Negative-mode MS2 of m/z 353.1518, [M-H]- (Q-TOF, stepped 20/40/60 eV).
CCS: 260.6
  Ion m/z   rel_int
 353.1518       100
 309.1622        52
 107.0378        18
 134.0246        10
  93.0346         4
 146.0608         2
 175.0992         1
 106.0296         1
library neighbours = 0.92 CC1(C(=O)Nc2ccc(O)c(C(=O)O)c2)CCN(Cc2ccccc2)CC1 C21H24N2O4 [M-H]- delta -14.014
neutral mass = 354.1580
candidate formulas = C20H22N2O4 (+3.2 ppm), C18H24F2N2OS (+3.8 ppm), C12H26N4O6S (+5.0 ppm), C15H28F2N2OS2 (-5.7 ppm); 64 CHNOPSFCl formulas within 10 ppm
formula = C20H22N2O4
precursor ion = C20H21N2O4-
fragments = 309.1622 C19H21N2O2-, 134.0246 C7H4NO2-, 107.0378 C6H5NO-
smiles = O=C(O)c1cc(NC(=O)C2CCCCN2Cc2ccccc2)ccc1O
